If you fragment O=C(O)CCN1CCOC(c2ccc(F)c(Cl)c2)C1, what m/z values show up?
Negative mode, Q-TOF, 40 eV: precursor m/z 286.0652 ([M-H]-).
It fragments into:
128.991 / 100% <C6H3ClF->
158.998 / 9%
159.002 / 17% <C7H5ClFO->
